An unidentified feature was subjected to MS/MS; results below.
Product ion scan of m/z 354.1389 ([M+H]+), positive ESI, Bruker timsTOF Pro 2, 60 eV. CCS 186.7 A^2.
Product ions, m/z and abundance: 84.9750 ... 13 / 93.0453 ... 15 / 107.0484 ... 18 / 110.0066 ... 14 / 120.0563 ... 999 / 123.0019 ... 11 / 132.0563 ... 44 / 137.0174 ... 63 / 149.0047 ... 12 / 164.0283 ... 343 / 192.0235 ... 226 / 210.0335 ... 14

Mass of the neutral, [M+H]+ basis: 354.1389 - 1.0073 = 353.1316 Da
formula_candidates=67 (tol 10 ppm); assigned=C18H19N5OS; error=+1.7 ppm; rdbe=12
The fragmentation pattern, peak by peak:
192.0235 C8H6N3OS+, loss of C10H14N2
164.0283 C7H6N3S+, loss of C11H14N2O
137.0174 C6H5N2S+, loss of C12H15N3O
Annotated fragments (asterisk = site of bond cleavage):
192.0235 *C(=O)c1csc(-c2cnn(C)c2)n1
164.0283 *c1csc(-c2cnn(C)c2)n1
Compound: Cn1cc(-c2nc(C(=O)N3CCC(c4ccncc4)CC3)cs2)cn1; Formula: C18H19N5OS
